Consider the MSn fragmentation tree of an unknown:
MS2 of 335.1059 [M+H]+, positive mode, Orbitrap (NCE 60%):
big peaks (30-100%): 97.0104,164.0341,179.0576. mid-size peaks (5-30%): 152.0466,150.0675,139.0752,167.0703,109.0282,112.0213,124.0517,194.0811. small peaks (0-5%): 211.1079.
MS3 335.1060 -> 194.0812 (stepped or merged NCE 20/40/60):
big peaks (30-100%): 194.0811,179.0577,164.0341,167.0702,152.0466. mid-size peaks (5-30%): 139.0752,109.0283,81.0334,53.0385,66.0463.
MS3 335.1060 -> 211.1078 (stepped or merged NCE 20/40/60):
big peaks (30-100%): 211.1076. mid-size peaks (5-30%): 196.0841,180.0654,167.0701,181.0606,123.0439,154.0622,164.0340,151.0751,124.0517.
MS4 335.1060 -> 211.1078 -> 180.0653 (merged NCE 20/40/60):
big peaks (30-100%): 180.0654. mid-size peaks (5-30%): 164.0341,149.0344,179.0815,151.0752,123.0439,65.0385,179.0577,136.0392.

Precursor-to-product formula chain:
C16H19N2O4S+ -(C6H7NOS)-> C10H12NO3+
C16H19N2O4S+ -(C6H4OS)-> C10H15N2O3+ -(CH5N)-> C9H10NO3+
{"formula": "C16H18N2O4S", "smiles": "COc1cc(OC)c(OC)cc1C=NNC(=O)Cc1cccs1"}
